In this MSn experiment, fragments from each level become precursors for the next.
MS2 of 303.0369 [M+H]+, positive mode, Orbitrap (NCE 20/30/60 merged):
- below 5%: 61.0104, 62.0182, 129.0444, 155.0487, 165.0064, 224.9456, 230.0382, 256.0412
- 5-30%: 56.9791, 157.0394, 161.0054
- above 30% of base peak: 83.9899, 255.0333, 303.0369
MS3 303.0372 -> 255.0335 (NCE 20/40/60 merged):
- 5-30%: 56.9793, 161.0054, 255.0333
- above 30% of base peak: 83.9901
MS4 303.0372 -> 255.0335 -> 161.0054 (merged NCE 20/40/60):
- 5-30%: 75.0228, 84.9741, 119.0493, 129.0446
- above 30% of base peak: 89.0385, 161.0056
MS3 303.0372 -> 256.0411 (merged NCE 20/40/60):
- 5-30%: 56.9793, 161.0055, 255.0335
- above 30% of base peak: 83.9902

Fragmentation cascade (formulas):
C13H11N4OS2+ -(CH4S)-> C12H7N4OS+
C13H11N4OS2+ -(CH3S)-> C12H8N4OS+
Molecular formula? C13H10N4OS2
Suggested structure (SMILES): CSCc1nnc2sc(-c3cc4ccccc4o3)nn12
Name: 6-(1-benzofuran-2-yl)-3-[(methylsulfanyl)methyl][1,2,4]triazolo[3,4-b][1,3,4]thiadiazole
